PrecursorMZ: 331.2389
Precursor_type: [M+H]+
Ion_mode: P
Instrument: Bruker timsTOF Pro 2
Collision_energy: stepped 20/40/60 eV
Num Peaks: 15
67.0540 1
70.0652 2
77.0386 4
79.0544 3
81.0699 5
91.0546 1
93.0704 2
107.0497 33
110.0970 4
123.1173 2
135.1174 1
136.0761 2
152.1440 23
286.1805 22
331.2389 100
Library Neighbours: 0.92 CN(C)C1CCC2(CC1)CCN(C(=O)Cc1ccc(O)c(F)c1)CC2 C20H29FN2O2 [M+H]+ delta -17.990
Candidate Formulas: C20H30N2O2 (+2.7 ppm), C19H35ClO2 (-2.8 ppm), C13H27FN8O (+7.4 ppm); 13 CHNOPSFCl formulas within 10 ppm
Formula: C20H30N2O2
Precursor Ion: C20H31N2O2+
Fragments: 286.1805 C18H24NO2+, 152.1440 C10H18N+, 107.0497 C7H7O+, 81.0699 C6H9+, 77.0386 C6H5+
Diagnostic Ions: 107.0497 = hydroxybenzyl, 77.0386 = phenyl
Smiles: CN(C)C1CCC2(CC1)CCN(C(=O)Cc1ccc(O)cc1)CC2
